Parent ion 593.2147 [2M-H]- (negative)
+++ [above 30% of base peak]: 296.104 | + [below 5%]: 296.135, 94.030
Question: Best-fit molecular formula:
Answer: C16H15N3O3
Question: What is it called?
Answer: 6-hydroxy-N-[3-(2-oxopyrrolidin-1-yl)phenyl]pyridine-3-carboxamide
Question: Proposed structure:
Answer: C(=O)(Nc1cccc(N2CCCC2=O)c1)c1ccc(O)nc1
Question: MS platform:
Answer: Bruker timsTOF Pro 2
Question: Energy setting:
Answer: 40 eV
Question: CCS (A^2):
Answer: 242.7
